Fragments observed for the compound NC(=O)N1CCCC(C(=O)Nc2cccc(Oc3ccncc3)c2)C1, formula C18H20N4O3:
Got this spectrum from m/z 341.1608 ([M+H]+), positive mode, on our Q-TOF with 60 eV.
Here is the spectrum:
Major (> 30 %) at m/z 84.081 [C5H10N+] / 96.045 [C5H6NO+] / 115.054 / 142.065 [C10H8N+] / 170.060 [C11H8NO+] / 185.071 [C11H9N2O+] / 213.066 [C12H9N2O2+].
Moderate (5–30 %) at m/z 67.054 [C5H7+] / 79.042 [C5H5N+] / 94.065 [C6H8N+] / 112.076 [C6H10NO+] / 130.065 [C9H8N+] / 141.058 [C10H7N+] / 157.076 [C10H9N2+] / 169.076 [C11H9N2+] / 186.078 [C11H10N2O+] / 187.086 [C11H11N2O+] / 199.087 [C12H11N2O+] / 221.071 [C14H9N2O+] / 225.067 [C13H9N2O2+].
